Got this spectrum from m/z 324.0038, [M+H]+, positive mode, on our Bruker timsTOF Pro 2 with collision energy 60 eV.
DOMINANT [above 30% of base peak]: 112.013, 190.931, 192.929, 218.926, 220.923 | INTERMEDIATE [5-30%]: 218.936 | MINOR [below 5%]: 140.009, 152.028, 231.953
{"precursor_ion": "C11H13BrF2NO3+", "fragments": "218.926 C7H2BrF2O+, 190.931 C6H2BrF2+, 112.013 C6H2F2+", "formula": "C11H12BrF2NO3", "smiles": "CN(CC(O)CO)C(=O)c1cc(F)cc(Br)c1F"}
